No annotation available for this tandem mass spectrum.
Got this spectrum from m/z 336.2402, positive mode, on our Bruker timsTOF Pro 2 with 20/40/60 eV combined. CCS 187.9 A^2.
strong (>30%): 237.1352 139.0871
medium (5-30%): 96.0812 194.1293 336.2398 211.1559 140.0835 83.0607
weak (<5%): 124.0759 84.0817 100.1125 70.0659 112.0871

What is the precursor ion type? [M+H]+
Which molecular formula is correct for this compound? C17H29N5O2
Q: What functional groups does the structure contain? amide; tertiary amine; nitrile; urea; piperidine
Name: N-(2-cyanoethyl)-2-{4-[(cyclohexylcarbamoyl)amino]piperidin-1-yl}acetamide
Elucidated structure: N#CCCNC(=O)CN1CCC(NC(=O)NC2CCCCC2)CC1
